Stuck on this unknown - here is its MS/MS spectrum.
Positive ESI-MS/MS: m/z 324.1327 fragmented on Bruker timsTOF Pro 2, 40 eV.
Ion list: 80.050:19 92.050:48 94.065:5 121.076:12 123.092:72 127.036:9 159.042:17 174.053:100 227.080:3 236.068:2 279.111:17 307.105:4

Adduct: [M+H]+
Neutral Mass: 323.1245
Formula: C16H16F3N3O
Rdbe: 9
Smiles: CN(Cc1ccccn1)C(=O)C(N)c1cccc(C(F)(F)F)c1
